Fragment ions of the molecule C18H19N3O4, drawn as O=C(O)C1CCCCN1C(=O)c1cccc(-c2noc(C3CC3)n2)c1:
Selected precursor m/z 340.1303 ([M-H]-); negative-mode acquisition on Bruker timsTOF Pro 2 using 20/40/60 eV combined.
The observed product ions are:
  (109.041,0.22) [C5H5N2O-]
  (199.086,0.11)
  (201.103,0.09)
  (226.098,0.88) [C13H12N3O-]
  (227.107,0.02)
  (228.111,0.04)
  (296.141,0.39) [C17H18N3O2-]
  (340.129,1.00) [C18H18N3O4-]
Ion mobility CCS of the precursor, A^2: 195.4
